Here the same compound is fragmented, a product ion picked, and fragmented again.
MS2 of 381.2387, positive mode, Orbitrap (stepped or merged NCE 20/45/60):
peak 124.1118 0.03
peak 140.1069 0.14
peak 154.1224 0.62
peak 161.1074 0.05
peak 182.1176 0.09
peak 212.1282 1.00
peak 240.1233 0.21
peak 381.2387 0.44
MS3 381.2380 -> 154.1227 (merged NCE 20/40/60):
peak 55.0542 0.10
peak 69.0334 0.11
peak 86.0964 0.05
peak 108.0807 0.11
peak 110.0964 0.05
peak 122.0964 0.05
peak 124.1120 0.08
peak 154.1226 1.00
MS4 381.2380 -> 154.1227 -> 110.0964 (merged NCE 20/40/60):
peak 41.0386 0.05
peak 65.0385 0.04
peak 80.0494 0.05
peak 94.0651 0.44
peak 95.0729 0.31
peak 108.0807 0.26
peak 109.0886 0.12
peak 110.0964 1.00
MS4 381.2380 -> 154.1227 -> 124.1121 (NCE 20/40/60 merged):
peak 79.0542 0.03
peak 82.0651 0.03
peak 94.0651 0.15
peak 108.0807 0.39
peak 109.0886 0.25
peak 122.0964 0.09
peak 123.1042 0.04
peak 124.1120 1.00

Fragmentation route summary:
C20H33N2O5+ -(C11H17NO4)-> C9H16NO+ -(C2H4O)-> C7H12N+
C20H33N2O5+ -(C11H17NO4)-> C9H16NO+ -(CH2O)-> C8H14N+
adduct	[M+H]+
formula	C20H32N2O5
smiles	CC1(C)CN(C(=O)COCC(=O)N2CC(C)(C)C3COCC32)C2COCC21
